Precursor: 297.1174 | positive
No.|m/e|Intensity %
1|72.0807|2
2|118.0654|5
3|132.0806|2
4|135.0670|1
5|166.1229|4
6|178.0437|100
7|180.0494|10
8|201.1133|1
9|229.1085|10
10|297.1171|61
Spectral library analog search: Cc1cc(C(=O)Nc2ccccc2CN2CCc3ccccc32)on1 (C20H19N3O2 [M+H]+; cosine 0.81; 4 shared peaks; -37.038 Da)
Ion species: [M+H]+
Neutral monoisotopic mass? 296.1096
Empirical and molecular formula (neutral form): C16H16N4S
Which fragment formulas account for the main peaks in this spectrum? 180.0494 C7H8N4S+, 178.0437 C8H8N3S+, 118.0654 C8H8N+
Number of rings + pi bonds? 11
Moieties: aniline nitrogen, benzene ring, pyrazole, thiazole
In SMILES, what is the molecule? c1sc(-c2cnn(C)c2)nc1CN1CCc2ccccc21
MS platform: Bruker timsTOF Pro 2
Energy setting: 20 eV
CCS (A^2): 170.6
